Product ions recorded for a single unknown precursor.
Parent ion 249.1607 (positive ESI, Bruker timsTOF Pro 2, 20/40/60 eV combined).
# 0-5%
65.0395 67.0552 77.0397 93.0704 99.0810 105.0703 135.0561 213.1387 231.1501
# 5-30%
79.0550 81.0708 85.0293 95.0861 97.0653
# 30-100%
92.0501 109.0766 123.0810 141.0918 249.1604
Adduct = [M+H]+
Formula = C14H20N2O2
Smiles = c1(C)ccc(NC(=O)CCC2CCCCO2)nc1
